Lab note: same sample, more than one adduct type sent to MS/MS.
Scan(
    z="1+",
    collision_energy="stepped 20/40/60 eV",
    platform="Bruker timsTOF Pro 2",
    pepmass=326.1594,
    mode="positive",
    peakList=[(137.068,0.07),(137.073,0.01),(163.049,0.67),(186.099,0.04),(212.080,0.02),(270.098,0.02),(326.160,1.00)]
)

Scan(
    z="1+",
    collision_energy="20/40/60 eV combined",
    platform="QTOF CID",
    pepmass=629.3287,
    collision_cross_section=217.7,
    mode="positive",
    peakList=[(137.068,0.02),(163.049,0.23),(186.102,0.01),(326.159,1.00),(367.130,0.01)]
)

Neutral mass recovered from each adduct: 303.1702 from 326.1594 as [M+Na]+; 303.1697 from 629.3287 as [2M+Na]+.
{"formula": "C15H21N5O2", "fragments": "from the [M+Na]+ precursor, 163.049 C6H8N2NaO2+; 137.068 C5H10N2NaO+", "smiles": "c1c(C#N)cn(C(C)(C)C)c1NC(=O)NC1CCCNC1=O"}
